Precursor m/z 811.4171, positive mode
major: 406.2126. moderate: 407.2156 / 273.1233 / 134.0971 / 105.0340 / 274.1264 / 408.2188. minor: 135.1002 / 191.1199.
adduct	[2M+H]+
formula	C24H27N3O3
smiles	C1(=O)CC(C(=O)N2CCN(C(=O)c3ccccc3)CC2)CN1c1ccccc1CC
instrument	Bruker timsTOF Pro 2
collision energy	20/40/60 eV combined
ccs	282.2
